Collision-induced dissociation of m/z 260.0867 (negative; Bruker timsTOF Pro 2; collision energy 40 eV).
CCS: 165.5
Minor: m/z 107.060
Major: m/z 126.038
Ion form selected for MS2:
[M-H]-
Monoisotopic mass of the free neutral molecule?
261.0936
What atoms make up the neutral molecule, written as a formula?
C13H15N3OS
Major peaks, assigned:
126.038 C6H8NS-
Which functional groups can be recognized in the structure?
amide, pyridine, thiazole
Write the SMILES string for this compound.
CCCc1ncc(C(=O)Nc2ccnc(C)c2)s1
